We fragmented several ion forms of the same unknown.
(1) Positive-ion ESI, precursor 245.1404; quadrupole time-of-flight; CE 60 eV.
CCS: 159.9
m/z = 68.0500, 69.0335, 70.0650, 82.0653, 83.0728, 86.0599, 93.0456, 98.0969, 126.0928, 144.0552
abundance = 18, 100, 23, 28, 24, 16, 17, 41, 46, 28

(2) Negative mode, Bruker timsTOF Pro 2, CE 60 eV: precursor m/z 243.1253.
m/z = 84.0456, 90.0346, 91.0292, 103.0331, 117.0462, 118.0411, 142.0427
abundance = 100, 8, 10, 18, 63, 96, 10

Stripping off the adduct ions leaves 244.1331 from 245.1404 as [M+H]+; 244.1326 from 243.1253 as [M-H]-.
Question: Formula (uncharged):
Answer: C13H16N4O
Question: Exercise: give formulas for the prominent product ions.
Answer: from the [M-H]- precursor, 142.0427 C8H4N3-, 118.0411 C6H4N3-, 117.0462 C7H5N2-, 91.0292 C5H3N2-, 84.0456 C4H6NO-
Question: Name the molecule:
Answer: 5-{[1-(2-oxopyrrolidin-1-yl)propan-2-yl]amino}pyridine-2-carbonitrile
Question: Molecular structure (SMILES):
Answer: CC(CN1CCCC1=O)Nc1ccc(C#N)nc1
